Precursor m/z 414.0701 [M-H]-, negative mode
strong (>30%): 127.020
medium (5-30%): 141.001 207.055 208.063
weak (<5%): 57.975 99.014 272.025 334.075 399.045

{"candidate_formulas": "C18H17N5O3S2 (+0.2 ppm), C14H20ClF2N3O5S (-1.6 ppm), C12H18N9O2PS2 (+2.7 ppm), C11H20F3NO10S (+3.3 ppm); 120 CHNOPSFCl formulas within 5 ppm", "formula": "C18H17N5O3S2", "smiles": "CCc1nnc2sc(-c3ccc(OC)c(NS(=O)(=O)c4ccccc4)c3)nn12", "instrument": "Orbitrap ID-X", "collision_energy": "45% (normalized)"}
